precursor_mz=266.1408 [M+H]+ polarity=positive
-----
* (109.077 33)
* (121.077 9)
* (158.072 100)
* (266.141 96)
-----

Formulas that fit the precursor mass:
C15H15N5 (+2.9 ppm), C7H16F5N5 (+3.5 ppm), C11H23NO4S (-4.7 ppm), C7H19N7O2S (+5.4 ppm); 14 CHNOPSFCl formulas within 10 ppm
Molecular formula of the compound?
C15H15N5
Please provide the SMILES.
Cn1cnc2c1CCN(c1ncnc3ccccc13)C2
Name:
4-{1-methyl-1H,4H,5H,6H,7H-imidazo[4,5-c]pyridin-5-yl}quinazoline
Which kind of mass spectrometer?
Bruker timsTOF Pro 2
Energy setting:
20 eV
Collision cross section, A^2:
161.6
